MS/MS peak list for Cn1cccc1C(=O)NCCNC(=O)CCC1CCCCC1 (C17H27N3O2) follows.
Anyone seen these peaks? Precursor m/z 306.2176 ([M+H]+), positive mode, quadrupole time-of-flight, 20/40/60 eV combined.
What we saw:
strong (>30%): 108.0446 [C6H6NO+]
medium (5-30%): 225.1603 [C12H21N2O2+] 181.1705 [C11H21N2+] 151.0870 [C8H11N2O+] 121.1013 [C9H13+] 87.0553 [C3H7N2O+] 80.0495 [C5H6N+]
weak (<5%): 82.0652 [C5H8N+]
